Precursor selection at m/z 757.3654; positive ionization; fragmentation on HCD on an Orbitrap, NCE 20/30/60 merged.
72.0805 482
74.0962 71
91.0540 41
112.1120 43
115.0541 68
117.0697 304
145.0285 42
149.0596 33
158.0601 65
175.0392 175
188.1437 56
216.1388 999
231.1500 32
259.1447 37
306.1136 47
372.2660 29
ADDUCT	[M+H]+
NEUTRAL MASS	756.3557
FORMULA	C42H52N4O7S
FRAGMENTS	216.1388 C14H18NO+, 175.0392 C10H7O3+, 117.0697 C9H9+, 74.0962 C4H12N+, 72.0805 C4H10N+
DIAGNOSTIC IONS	91.0540 = benzyl/tropylium
SMILES	COc1ccc2cc(S(=O)(=O)NC(CC(=O)NC(Cc3ccc(CN4C(C)CCCC4C)cc3)C(=O)N(C)C(C)C)c3ccc4c(c3)OCO4)ccc2c1
